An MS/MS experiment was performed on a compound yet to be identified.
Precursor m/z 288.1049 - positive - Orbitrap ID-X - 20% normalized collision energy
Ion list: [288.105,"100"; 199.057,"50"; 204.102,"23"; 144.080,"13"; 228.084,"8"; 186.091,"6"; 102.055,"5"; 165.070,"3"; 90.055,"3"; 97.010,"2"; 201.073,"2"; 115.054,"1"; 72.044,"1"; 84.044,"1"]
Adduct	[M+H]+
Neutral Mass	287.0980
Formula	C16H17NO2S
Groups	carboxylic acid; tertiary amine; benzene ring; thiophene
Smiles	c12ccccc1CCN(CCC(=O)O)C2c1cccs1
Name	3-(1-(Thiophen-2-yl)-3,4-dihydroisoquinolin-2(1h)-yl)propanoic acid
